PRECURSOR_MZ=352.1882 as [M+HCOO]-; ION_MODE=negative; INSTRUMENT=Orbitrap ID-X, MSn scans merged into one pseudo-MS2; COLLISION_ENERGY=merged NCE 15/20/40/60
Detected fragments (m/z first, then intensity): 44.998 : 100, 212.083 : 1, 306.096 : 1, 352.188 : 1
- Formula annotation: C16H25N3O3
- Annotation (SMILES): CCc1nc(CNC(=O)NC2CCOC23CCCCC3)co1
